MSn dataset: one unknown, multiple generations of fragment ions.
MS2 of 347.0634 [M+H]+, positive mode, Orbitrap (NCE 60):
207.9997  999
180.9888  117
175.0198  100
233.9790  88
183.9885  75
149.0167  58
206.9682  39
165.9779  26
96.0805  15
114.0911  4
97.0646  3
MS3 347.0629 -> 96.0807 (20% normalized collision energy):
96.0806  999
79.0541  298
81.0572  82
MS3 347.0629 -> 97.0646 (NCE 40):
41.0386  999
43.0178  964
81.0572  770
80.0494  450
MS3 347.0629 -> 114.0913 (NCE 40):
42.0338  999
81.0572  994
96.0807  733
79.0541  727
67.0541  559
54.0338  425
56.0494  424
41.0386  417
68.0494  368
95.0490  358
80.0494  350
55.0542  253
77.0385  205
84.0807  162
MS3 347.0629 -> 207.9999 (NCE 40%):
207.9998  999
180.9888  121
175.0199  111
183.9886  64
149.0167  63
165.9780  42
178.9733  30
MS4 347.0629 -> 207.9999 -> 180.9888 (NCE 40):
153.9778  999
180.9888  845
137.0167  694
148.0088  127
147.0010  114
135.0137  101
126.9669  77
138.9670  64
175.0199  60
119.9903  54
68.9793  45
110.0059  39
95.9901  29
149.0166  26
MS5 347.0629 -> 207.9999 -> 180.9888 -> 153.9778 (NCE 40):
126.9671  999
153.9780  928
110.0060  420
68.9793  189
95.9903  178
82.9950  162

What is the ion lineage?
C15H15N4O2S2+ -(C9H5N3O2S2)-> C6H10N+
C15H15N4O2S2+ -(C9H6N4OS2)-> C6H9O+
C15H15N4O2S2+ -(C9H3N3OS2)-> C6H12NO+
C15H15N4O2S2+ -(C7H9NO2)-> C8H6N3S2+ -(CHN)-> C7H5N2S2+ -(CHN)-> C6H4NS2+
Q: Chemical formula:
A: C15H14N4O2S2
Q: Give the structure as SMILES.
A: C=CC1OCCC1NC(=O)Nc1nc2ccc3scnc3c2s1
